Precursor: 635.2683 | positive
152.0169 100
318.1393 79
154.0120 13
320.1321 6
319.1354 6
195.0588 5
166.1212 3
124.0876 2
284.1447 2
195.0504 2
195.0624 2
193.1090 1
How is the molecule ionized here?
[2M+H]+
Chemical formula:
C15H19N5OS
Which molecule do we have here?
2-cyclopropyl-4-[3-(propan-2-yl)-5H,6H,7H,8H-[1,2,4]triazolo[4,3-a]pyrazine-7-carbonyl]-1,3-thiazole
Propose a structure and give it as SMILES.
CC(C)c1nnc2n1CCN(C(=O)c1csc(C3CC3)n1)C2
Instrument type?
Bruker timsTOF Pro 2
CE:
60 eV
Collision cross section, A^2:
258.5
